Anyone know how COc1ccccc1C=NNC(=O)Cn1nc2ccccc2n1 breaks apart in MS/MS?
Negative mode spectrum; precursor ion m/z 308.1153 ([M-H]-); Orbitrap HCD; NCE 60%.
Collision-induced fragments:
mz=41.9980 | int=12 | assignment=CNO- / mz=90.0342 | int=4 | assignment=C6H4N- / mz=92.0499 | int=2 | assignment=C6H6N- / mz=102.0343 | int=5 | assignment=C7H4N- / mz=117.0452 | int=70 | assignment=C7H5N2- / mz=118.0403 | int=100 | assignment=C6H4N3-
